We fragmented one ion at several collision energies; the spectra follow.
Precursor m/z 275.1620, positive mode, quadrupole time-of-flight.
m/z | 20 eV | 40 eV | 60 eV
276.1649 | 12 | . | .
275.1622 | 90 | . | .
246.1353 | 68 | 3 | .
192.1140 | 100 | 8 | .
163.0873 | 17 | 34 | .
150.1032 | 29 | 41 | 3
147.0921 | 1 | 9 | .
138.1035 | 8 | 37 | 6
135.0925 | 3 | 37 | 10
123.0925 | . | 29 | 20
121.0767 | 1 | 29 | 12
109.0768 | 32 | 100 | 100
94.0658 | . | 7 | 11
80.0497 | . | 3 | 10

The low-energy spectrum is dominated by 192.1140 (C10H14N3O+), the high-energy spectrum by 109.0768 (C6H9N2+).
1. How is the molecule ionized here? [M+H]+
2. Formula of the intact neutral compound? C13H18N6O
3. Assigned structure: Cc1c(C2CNCC2C(=O)Nc2cn[nH]c2)cnn1C
